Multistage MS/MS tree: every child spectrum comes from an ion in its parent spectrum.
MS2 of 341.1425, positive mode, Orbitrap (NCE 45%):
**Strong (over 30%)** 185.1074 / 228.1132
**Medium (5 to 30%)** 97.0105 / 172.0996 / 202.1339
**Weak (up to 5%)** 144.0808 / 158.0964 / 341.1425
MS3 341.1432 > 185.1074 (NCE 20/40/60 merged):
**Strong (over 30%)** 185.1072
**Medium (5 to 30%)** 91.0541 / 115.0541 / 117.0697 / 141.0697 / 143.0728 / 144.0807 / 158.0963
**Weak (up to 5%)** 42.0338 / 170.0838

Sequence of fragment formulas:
C18H21N4OS+ -(C6H8N2OS)-> C12H13N2+
1. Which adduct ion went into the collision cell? [M+H]+
2. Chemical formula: C18H20N4OS
3. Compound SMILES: Cn1nccc1-c1ccc(CCNC(=O)NCc2cccs2)cc1
